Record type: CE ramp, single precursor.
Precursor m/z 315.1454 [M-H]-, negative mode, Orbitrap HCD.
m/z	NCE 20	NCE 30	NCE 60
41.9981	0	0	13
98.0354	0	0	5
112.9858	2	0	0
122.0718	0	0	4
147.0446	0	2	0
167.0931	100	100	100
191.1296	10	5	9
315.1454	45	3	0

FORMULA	C16H20N4O3
SMILES	Cc1ccc(CC(=O)N2CCCC(c3n[nH]c(=O)[nH]3)C2)cc1O
